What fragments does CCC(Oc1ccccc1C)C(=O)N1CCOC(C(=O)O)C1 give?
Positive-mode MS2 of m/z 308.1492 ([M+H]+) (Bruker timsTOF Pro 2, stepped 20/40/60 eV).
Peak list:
    (86.0612 0.32)
    (91.0555 0.24)
    (107.0502 0.13)
    (121.0659 0.26)
    (130.0508 0.21)
    (132.0665 0.29)
    (140.0716 0.08)
    (149.0971 1.00)
    (154.0870 0.06)
    (156.1028 0.05)
    (158.0456 0.06)
    (186.0772 0.11)
    (200.0928 0.16)
    (201.1003 0.12)
    (262.1447 0.04)
    (308.1500 0.25)
